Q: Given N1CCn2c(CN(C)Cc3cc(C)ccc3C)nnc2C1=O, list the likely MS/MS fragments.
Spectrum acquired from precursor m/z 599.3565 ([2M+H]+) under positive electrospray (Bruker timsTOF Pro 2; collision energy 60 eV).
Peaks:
strong (>30%): 119.086
medium (5-30%): 120.081 162.128 213.102
CCS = 236.0
